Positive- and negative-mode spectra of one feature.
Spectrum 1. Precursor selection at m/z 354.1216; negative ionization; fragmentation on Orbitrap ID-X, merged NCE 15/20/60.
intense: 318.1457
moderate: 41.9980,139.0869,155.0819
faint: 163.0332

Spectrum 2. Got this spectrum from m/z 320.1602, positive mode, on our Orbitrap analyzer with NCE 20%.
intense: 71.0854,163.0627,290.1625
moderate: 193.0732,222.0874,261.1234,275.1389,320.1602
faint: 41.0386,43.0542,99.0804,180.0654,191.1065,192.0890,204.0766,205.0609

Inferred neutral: 319.1522 from 354.1216 as [M+Cl]-, 319.1529 from 320.1602 as [M+H]+
Formula	C16H21N3O4
Fragments	from the [M+H]+ precursor, 222.0874 C10H12N3O3+; 205.0609 C10H9N2O3+; 99.0804 C6H11O+; 71.0854 C5H11+; 43.0542 C3H7+
Smiles	CCC(CC)C(=O)Nc1nonc1-c1ccc(OC)c(OC)c1
